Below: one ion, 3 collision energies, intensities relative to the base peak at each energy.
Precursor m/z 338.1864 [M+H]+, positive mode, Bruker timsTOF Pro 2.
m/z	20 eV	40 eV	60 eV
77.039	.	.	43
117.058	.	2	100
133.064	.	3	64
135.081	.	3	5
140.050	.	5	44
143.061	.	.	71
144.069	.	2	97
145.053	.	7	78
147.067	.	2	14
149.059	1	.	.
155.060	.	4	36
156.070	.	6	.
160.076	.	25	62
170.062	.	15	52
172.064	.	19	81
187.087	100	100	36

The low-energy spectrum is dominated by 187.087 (C11H11N2O+), the high-energy spectrum by 117.058 (C8H7N+).
Formula: C20H23N3O2
Smiles: C(Cc1ccc(OC)cc1)NCc1c[nH]nc1-c1ccc(OC)cc1
